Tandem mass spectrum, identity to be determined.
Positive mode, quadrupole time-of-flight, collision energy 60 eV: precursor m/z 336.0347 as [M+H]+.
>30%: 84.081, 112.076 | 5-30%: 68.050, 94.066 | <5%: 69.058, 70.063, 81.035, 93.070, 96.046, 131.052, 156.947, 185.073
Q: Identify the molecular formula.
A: C14H14BrN3O2
Q: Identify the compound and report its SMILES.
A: CN1CCC(C)(c2nc(-c3cccc(Br)c3)no2)C1=O
Q: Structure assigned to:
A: 3-[3-(3-bromophenyl)-1,2,4-oxadiazol-5-yl]-1,3-dimethylpyrrolidin-2-one
